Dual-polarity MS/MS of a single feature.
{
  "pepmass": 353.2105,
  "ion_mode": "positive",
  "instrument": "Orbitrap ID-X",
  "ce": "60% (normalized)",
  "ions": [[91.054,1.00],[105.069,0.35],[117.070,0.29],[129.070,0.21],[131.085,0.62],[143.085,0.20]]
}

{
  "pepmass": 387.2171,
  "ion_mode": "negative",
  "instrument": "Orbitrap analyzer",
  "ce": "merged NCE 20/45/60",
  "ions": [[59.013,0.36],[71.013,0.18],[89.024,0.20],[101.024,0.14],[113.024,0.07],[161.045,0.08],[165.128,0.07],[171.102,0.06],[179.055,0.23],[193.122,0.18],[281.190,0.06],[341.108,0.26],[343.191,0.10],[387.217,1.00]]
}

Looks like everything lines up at 388.2244 from 353.2105 as [M+H-2H2O]+, 388.2244 from 387.2171 as [M-H]- neutral.
formula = C23H32O5
fragments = from the [M-H]- precursor, 343.191 C21H27O4-; 193.122 C12H17O2-; 165.128 C11H17O-; 71.013 C3H3O2-; 59.013 C2H3O2-
class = Fatty Acyls
smiles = O=C(O)CCCC=CCC1C(O)CC(O)C1C=CC(O)CCc1ccccc1
